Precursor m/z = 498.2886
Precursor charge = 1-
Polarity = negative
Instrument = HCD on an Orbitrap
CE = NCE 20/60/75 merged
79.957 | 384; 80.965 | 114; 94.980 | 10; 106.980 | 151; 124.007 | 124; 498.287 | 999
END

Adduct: [M-H]-. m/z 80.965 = HO3S-. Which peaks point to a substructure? 124.007 = taurine; 79.957 = SO3 radical anion. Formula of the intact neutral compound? C26H45NO6S. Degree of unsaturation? 5. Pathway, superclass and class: Terpenoids / Steroids / Cholane steroids. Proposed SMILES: CC(CCC(=O)NCCS(=O)(=O)O)C1CCC2C3C(O)CC4CC(O)CCC4(C)C3CCC12C. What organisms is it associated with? Homo sapiens.
